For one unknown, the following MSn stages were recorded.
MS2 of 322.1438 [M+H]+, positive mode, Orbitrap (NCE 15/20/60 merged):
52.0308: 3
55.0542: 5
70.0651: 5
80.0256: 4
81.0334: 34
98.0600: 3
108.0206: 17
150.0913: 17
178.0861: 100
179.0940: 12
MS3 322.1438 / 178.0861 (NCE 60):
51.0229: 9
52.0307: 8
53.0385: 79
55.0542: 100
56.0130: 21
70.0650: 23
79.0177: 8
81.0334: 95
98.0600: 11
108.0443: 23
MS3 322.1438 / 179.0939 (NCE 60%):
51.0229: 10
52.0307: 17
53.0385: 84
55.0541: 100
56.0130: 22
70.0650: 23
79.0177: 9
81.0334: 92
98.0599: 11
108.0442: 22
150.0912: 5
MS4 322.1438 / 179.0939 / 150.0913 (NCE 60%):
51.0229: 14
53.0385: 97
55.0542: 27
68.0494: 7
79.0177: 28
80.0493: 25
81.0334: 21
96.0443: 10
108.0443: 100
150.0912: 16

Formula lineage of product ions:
C20H20NO3+, minus C10H8O gives C10H12NO2+
C20H20NO3+, minus C10H7O gives C10H13NO2+, minus CHO gives C9H12NO+
formula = C20H19NO3
smiles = O=C(c1ccc(COc2cccc3ccccc23)o1)N1CCCC1
